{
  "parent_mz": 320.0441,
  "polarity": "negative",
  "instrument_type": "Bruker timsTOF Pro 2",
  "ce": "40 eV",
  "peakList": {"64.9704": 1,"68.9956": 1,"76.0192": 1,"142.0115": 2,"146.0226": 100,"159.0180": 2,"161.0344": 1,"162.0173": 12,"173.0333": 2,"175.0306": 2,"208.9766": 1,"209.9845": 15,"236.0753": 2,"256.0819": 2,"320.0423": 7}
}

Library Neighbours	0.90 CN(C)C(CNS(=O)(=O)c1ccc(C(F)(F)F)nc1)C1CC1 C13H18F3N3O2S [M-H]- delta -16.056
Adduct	[M-H]-
Neutral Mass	321.0507
Candidate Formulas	C10H10F3N5O2S (+2.0 ppm), C7H18Cl2N5O3P (-3.3 ppm), C7H8F5N5O4 (+5.4 ppm); 76 CHNOPSFCl formulas within 10 ppm
Formula	C10H10F3N5O2S
Precursor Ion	C10H9F3N5O2S-
Fragments	209.9845 C6H3F3NO2S-; 146.0226 C6H3F3N-
Smiles	Cn1cnnc1CNS(=O)(=O)c1ccc(C(F)(F)F)nc1
